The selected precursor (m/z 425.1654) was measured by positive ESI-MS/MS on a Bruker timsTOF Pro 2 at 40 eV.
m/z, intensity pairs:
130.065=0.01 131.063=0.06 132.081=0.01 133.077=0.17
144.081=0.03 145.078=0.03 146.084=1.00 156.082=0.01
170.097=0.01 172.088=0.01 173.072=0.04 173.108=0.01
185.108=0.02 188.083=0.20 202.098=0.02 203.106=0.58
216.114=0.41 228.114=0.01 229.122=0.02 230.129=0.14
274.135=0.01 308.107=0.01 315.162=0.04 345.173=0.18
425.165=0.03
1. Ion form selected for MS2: [M+H]+
2. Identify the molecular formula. C22H24N4O3S
3. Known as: N-[3-(1H-indol-1-yl)propyl]-2-[2-(methanesulfonylmethyl)-1H-1,3-benzodiazol-1-yl]acetamide
4. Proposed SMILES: CS(=O)(=O)Cc1nc2ccccc2n1CC(=O)NCCCn1ccc2ccccc21
